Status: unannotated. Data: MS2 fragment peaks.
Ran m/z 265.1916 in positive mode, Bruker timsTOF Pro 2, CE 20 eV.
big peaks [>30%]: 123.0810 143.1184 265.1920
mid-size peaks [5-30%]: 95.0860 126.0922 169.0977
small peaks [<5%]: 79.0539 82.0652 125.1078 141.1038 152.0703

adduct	[M+H]+
formula	C15H24N2O2
rdbe	5
groups	amide; piperidine
smiles	NC(=O)CC1CCN(C(=O)C=C2CCCCC2)CC1
